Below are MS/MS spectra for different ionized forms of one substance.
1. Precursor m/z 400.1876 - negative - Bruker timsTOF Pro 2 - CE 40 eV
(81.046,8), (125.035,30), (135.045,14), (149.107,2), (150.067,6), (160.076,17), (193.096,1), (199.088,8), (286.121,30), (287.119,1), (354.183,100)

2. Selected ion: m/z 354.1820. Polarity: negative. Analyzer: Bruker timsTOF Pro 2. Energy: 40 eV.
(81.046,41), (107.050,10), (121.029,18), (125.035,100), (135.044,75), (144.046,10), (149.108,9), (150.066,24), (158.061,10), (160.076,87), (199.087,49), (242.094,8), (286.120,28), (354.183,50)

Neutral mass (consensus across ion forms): 355.1894 from 400.1876 as [M+HCOO]-; 355.1893 from 354.1820 as [M-H]-
FORMULA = C20H25N3O3
FRAGMENTS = from the [M-H]- precursor, 286.120 C15H16N3O3-, 199.087 C12H11N2O-, 160.076 C10H10NO-, 135.044 C8H7O2-, 81.046 C4H5N2-
SMILES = Cc1cc(C(=O)N2CCOC(c3cccc(O)c3)C2)nn1C(C)C1CC1
NAME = 3-{4-[1-(1-cyclopropylethyl)-5-methyl-1H-pyrazole-3-carbonyl]morpholin-2-yl}phenol
